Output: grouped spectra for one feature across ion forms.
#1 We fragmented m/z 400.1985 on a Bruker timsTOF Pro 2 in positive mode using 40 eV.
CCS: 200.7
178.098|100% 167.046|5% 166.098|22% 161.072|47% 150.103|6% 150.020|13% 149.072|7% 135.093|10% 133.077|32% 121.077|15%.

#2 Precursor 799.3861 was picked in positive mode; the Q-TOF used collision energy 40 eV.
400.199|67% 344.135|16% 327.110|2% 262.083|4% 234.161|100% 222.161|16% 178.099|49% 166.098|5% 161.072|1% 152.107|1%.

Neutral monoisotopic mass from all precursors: 399.1912 from 400.1985 as [M+H]+; 399.1894 from 799.3861 as [2M+H]+.
{"formula": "C20H25N5O4", "fragments": "from the [M+H]+ precursor, 178.098 C9H12N3O+, 166.098 C8H12N3O+, 161.072 C9H9N2O+, 133.077 C8H9N2+, 121.077 C7H9N2+", "smiles": "Cn1cc(C2C(CNC(=O)c3cncc(C(=O)O)c3)CC(=O)N2C(C)(C)C)cn1"}
